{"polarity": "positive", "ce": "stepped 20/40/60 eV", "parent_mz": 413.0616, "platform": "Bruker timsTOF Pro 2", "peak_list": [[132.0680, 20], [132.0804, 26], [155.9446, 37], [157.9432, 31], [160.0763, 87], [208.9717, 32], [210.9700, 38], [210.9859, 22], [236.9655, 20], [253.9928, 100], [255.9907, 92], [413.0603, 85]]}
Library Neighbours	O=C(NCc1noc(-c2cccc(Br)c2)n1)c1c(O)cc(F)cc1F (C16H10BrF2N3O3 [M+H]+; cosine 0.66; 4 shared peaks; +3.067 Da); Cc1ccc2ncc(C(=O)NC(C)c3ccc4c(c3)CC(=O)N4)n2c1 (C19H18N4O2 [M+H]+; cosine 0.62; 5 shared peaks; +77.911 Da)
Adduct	[M+H]+
Neutral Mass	412.0535
Formula	C19H17BrN4O2
Smiles	Cc1nc2ccc(Br)cn2c1C(=O)NC(C)c1ccc2c(c1)CC(=O)N2
